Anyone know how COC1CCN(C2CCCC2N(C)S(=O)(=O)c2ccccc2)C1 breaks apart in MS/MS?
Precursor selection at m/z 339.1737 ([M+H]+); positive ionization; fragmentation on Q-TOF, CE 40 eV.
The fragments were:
ions:
  238.090: 330  # C12H16NO2S+
  172.044: 148  # C7H10NO2S+
  168.139: 999  # C10H18NO+
  141.001: 733  # C6H5O2S+
  140.108: 217  # C8H14NO+
  136.112: 474  # C9H14N+
  96.081: 134  # C6H10N+
  77.039: 554  # C6H5+
CCS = 174.3
